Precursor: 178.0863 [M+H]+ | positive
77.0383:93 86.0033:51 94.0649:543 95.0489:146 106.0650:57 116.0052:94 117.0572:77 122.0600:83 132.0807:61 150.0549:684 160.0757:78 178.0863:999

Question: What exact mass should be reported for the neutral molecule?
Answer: 177.0790
Question: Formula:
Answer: C10H11NO2
Question: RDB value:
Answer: 6
Question: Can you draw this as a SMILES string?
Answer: O=C(O)c1cccc2c1CCCN2
Question: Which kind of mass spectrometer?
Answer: Orbitrap ID-X
Question: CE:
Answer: NCE 20/30/45/60 merged
